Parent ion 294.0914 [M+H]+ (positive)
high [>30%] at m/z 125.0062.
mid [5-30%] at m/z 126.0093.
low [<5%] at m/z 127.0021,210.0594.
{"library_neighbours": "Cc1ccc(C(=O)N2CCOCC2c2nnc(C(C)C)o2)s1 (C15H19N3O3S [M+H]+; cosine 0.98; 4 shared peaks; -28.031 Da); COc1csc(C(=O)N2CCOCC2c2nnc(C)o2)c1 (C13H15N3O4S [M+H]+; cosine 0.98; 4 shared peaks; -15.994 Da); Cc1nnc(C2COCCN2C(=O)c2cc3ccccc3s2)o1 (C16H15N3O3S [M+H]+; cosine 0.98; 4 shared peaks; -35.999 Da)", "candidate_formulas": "C13H15N3O3S (+2.4 ppm), C16H11F4N (+4.6 ppm), C9H15N3O8 (-6.1 ppm), C6H15F3N5O3P (-8.0 ppm); 42 CHNOPSFCl formulas within 10 ppm", "formula": "C13H15N3O3S", "precursor_ion": "C13H16N3O3S+", "rdbe": "8", "smiles": "Cc1noc(C2COCCN2C(=O)c2ccc(C)s2)n1", "instrument": "Bruker timsTOF Pro 2", "collision_energy": "20 eV", "ccs": "162.9"}
